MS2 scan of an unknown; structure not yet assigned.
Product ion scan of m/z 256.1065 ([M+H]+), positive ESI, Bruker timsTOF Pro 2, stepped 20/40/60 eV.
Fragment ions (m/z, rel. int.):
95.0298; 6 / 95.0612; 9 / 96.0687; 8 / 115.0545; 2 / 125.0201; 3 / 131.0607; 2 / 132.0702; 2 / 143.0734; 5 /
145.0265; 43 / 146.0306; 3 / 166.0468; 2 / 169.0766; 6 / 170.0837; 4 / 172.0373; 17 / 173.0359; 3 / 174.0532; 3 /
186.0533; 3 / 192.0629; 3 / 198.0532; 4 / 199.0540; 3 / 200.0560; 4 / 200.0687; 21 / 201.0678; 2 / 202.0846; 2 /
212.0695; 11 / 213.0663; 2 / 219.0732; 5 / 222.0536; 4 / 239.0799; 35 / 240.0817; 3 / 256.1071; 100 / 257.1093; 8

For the [M+H]+ case the neutral comes to 256.1065 - 1.0073 = 255.0992 Da.
10 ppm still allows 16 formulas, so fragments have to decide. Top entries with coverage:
C7H18FN5S2 +1.8 ppm, 76%
C7H18N3O5P +3.2 ppm, 76%
C12H12F3N3 +3.5 ppm, 81%
The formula C12H12F3N3 best accounts for the observed fragments, at +3.5 ppm and RDBE 7.
Fragment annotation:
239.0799 C12H10F3N2+, loss of ammonia (H3N)
222.0536 C12H7F3N+, loss of H6N2
219.0732 C12H9F2N2+, loss of FH4N
169.0766 C11H9N2+, loss of CH4F3N
145.0265 C7H4F3+, loss of C5H9N3
96.0687 C5H8N2+, loss of C7H5F3N
95.0612 C5H7N2+, loss of C7H6F3N
With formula C12H12F3N3, the structure that explains the spectrum is CCc1c(N)cnn1-c1ccc(C(F)(F)F)cc1.
